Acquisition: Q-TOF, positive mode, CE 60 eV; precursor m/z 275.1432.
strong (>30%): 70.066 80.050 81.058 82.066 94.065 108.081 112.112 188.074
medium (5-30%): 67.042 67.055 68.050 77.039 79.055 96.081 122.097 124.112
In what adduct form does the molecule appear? [M+H]+
Which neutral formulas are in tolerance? C12H22N2O3S (+3.0 ppm), C17H19FO2 (-3.6 ppm), C13H15FN6 (+6.2 ppm); 17 CHNOPSFCl formulas within 10 ppm
Elemental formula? C12H22N2O3S
Assign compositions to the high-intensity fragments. 188.074 C8H14NO2S+; 112.112 C7H14N+; 108.081 C7H10N+; 94.065 C6H8N+; 82.066 C5H8N+; 81.058 C5H7N+; 80.050 C5H6N+; 70.066 C4H8N+
Calc. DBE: 3
What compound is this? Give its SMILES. CC(C)N1CCCC(N2CCS(=O)(=O)CC2)C1=O
